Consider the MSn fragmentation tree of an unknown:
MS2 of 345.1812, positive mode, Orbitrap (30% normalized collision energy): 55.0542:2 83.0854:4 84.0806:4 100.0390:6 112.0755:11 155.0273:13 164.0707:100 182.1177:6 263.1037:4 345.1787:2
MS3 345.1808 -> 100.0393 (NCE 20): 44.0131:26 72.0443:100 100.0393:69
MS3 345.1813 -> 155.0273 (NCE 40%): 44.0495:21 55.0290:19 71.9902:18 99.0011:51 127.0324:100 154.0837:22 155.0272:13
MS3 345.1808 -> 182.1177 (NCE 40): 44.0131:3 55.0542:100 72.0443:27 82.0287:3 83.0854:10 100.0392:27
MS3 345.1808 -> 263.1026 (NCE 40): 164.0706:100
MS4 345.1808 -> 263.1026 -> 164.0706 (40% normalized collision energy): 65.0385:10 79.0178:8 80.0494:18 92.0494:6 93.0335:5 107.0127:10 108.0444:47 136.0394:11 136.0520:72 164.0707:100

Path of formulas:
C19H25N2O4+ -(C15H19NO2)-> C4H6NO2+
C19H25N2O4+ -(C9H9NO2)-> C10H16NO2+
C19H25N2O4+ -(C6H10)-> C13H15N2O4+ -(C4H5NO2)-> C9H10NO2+
Adduct: [M+H]+
Formula: C19H24N2O4
Smiles: CC(NC(=O)C1CC(=O)N(c2ccc3c(c2)OCCO3)C1)C1CCC1
